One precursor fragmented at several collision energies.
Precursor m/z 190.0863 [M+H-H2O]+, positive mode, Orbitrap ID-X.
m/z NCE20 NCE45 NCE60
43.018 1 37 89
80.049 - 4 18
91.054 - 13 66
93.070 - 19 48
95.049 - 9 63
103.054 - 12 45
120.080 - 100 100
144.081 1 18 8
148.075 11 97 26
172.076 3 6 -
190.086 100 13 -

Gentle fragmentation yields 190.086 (C11H12NO2+) as the main ion, while stronger fragmentation makes 120.080 (C8H10N+) the main ion.
1. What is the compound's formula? C11H13NO3
2. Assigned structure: CC(=O)Nc1c(C)cc(C)cc1C(=O)O
